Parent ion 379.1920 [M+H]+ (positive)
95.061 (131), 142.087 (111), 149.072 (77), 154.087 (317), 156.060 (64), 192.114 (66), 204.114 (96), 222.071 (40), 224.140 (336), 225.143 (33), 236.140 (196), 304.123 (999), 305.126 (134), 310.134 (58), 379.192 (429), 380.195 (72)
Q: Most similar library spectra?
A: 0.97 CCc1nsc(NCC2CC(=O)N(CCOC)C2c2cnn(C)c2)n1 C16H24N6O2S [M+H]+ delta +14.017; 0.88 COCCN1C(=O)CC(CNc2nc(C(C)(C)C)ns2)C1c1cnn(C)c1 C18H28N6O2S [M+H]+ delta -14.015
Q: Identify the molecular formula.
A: C17H26N6O2S
Q: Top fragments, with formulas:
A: 304.123 C14H18N5OS+; 236.140 C12H18N3O2+; 224.140 C11H18N3O2+; 154.087 C8H12NO2+; 95.061 C5H7N2+
Q: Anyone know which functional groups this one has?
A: lactam, methoxy, pyrazole
Q: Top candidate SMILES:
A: COCCN1C(=O)CC(CNc2nc(C(C)C)ns2)C1c1cnn(C)c1
Q: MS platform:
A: Bruker timsTOF Pro 2
Q: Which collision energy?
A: 20 eV
Q: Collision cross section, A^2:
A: 188.9
